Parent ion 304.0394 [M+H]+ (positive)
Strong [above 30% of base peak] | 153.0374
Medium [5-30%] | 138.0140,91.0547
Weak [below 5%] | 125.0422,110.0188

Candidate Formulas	C11H11F2N3OS2 (+3.2 ppm), C9H8F2N5O3P (-3.8 ppm), C13H6FN3O5 (+9.8 ppm); 59 CHNOPSFCl formulas within 10 ppm
Formula	C11H11F2N3OS2
Fragments	153.0374 C8H9OS+
Groups	amide; thiophene
Name	N-[5-(difluoromethyl)-1,3,4-thiadiazol-2-yl]-5-ethyl-4-methylthiophene-2-carboxamide
Smiles	CCc1sc(C(=O)Nc2nnc(C(F)F)s2)cc1C
Instrument	Bruker timsTOF Pro 2
Collision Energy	40 eV
Ccs	241.2
